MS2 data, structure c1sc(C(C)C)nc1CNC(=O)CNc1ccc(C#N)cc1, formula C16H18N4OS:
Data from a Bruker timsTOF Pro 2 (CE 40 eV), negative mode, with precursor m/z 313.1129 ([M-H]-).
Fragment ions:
86.007 : 215 / 101.043 : 55 / 102.035 : 999 / 116.039 : 56 / 117.046 : 455 / 126.038 : 112 / 128.053 : 41 / 129.045 : 24 / 131.061 : 148 / 155.064 : 144 / 157.041 : 64
